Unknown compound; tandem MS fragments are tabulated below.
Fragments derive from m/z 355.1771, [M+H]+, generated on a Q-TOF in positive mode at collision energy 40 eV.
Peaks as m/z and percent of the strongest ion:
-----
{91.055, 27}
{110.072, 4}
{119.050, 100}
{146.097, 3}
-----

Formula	C19H22N4O3
Rdbe	11
Smiles	Cc1ccc(C(=O)NC2CC(C(=O)O)CC2n2cc(C3CC3)nn2)cc1
